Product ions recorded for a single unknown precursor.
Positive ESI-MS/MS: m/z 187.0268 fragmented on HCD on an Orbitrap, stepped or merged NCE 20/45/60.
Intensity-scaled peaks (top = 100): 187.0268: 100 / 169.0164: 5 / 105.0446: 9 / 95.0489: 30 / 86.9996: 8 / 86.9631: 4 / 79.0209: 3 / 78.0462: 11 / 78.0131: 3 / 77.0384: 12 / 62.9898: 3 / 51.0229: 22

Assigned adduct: [M+H]+. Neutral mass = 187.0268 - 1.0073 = 186.0195 Da.
Candidates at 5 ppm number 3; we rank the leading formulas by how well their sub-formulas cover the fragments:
C7H7ClN2O2 -0.4 ppm, 91%
C6H7N2O3P +0.5 ppm, 91%
C5H3FN4O3 +3.3 ppm, 31%
C7H7ClN2O2 and C6H7N2O3P tie on the fragments. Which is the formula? C7H7ClN2O2 (-0.4 ppm, RDBE 5).
Going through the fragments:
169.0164 C7H6ClN2O+, loss of water (H2O)
105.0446 C6H5N2+, loss of CH3ClO2
Substructure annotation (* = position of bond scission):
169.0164 *C(=O)c1n[nH]c(C2CC2)c1Cl
105.0446 *c1n[nH]c(C2CC2)c1*
Formula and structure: C7H7ClN2O2; O=C(O)c1n[nH]c(C2CC2)c1Cl
